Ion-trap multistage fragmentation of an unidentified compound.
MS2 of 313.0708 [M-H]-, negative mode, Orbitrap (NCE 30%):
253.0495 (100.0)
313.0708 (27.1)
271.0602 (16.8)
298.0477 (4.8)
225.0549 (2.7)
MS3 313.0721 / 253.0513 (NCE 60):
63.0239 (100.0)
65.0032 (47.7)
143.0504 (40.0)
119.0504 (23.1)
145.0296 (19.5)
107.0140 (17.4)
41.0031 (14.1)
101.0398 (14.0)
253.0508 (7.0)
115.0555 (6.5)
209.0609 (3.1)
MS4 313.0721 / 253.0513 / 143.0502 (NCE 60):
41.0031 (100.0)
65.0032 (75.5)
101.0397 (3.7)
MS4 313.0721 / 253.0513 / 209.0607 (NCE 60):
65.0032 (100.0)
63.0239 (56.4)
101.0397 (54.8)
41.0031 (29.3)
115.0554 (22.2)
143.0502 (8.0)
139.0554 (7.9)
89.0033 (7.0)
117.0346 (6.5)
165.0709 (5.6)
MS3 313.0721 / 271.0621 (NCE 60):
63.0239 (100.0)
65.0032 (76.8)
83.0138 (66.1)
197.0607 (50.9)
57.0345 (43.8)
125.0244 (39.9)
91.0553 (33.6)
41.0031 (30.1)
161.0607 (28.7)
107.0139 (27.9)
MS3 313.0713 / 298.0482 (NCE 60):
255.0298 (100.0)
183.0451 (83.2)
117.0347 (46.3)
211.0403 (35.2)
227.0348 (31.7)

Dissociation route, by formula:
C17H13O6-, minus C2H4O2 gives C15H9O4-, minus C5H2O3 gives C10H7O-
C17H13O6-, minus C2H4O2 gives C15H9O4-, minus CO2 gives C14H9O2-
C17H13O6-, minus C2H2O gives C15H11O5-
C17H13O6-, minus CH3 gives C16H10O6-
1. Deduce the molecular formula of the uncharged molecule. C17H14O6
2. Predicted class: Phenylpropanoids and polyketides / Flavonoids
3. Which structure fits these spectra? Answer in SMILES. CC(=O)OC1C(=O)c2c(O)cc(O)cc2OC1c1ccccc1
4. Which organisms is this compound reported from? Populus yunnanensis, Populus tristis, Populus trichocarpa and 9 more
